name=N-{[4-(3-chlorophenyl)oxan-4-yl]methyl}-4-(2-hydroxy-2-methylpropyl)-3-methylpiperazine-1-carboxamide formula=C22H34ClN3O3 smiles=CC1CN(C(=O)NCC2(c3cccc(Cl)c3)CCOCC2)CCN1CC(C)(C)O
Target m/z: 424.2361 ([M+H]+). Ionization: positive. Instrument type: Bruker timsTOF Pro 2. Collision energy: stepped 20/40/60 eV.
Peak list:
• 84.0815 7% [C5H10N+]
• 98.0970 10% [C6H12N+]
• 99.0939 3% [C5H11N2+]
• 100.1126 4% [C6H14N+]
• 112.1125 2% [C7H14N+]
• 125.0158 6% [C7H6Cl+]
• 127.0869 6% [C6H11N2O+]
• 140.1312 4% [C8H16N2+]
• 155.1546 52% [C9H19N2+]
• 163.0313 3% [C10H8Cl+]
• 173.1654 100% [C9H21N2O+]
• 181.1339 7% [C10H17N2O+]
• 199.1446 7% [C10H19N2O2+]
• 335.1528 4% [C18H24ClN2O2+]
• 406.2269 2% [C22H33ClN3O2+]
• 424.2370 64% [C22H35ClN3O3+]
